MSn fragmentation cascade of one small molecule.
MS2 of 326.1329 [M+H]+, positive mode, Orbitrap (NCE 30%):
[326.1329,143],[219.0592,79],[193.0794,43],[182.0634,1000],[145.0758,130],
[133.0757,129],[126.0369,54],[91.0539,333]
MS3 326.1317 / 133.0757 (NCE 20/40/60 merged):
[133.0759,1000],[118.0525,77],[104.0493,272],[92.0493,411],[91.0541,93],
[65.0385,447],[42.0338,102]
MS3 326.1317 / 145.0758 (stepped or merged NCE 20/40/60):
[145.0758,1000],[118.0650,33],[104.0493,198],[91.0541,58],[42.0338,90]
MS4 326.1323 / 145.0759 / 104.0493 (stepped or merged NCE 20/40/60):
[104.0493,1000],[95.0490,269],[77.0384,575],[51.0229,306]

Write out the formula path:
C18H20N3OS+, minus C9H11NOS gives C9H9N2+, minus C2H3N gives C7H6N+
Which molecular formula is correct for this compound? C18H19N3OS
Inferred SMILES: c1csc(CC(=O)NCCCn2ccnc2-c2ccccc2)c1
